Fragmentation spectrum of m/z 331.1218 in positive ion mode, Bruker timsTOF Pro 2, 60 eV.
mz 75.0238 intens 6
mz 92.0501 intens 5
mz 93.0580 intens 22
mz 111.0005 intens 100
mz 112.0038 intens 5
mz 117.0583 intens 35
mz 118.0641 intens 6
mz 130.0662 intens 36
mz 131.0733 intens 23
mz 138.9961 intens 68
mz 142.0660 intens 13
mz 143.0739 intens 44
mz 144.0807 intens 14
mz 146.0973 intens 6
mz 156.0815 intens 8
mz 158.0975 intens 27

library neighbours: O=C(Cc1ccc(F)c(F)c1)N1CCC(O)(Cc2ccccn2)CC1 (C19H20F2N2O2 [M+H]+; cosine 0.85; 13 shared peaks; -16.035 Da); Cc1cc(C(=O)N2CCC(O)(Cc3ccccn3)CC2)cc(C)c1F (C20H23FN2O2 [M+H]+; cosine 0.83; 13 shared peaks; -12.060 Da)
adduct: [M+H]+
candidate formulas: C13H16F2N4O4 (+1.7 ppm), C18H19ClN2O2 (+3.1 ppm), C16H23FO2S2 (+6.6 ppm); 65 CHNOPSFCl formulas within 10 ppm
formula: C18H19ClN2O2
name: 1-(3-chlorobenzoyl)-4-[(pyridin-2-yl)methyl]piperidin-4-ol
smiles: O=C(c1cccc(Cl)c1)N1CCC(O)(Cc2ccccn2)CC1
